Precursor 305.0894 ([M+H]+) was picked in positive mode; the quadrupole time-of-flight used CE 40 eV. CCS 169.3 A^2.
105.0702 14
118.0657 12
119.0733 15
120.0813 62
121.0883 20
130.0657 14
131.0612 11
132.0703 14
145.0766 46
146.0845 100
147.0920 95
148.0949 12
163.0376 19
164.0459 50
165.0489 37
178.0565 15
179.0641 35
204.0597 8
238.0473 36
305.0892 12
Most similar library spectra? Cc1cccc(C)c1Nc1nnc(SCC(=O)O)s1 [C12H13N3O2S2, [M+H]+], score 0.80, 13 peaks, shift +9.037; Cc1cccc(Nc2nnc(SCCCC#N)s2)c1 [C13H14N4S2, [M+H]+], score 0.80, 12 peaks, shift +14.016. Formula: C14H16N4S2. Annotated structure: Cc1cccc(Nc2nnc(SCCCC#N)s2)c1C.
